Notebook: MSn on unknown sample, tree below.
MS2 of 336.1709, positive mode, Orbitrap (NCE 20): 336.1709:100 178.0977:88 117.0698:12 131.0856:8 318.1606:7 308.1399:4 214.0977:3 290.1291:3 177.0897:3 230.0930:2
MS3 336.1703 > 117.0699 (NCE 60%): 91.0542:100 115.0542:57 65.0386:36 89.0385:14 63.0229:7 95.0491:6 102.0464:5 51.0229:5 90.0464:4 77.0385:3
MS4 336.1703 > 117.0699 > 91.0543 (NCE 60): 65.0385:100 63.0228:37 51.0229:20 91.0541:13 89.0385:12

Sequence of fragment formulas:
C20H22N3O2+ -(C11H13N3O2)-> C9H9+ -(C2H2)-> C7H7+
What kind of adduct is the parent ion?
[M+H]+
What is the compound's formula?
C20H21N3O2
SMILES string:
O=C1NCCN1c1cccc(NC(=O)C2(c3ccccc3)CCC2)c1
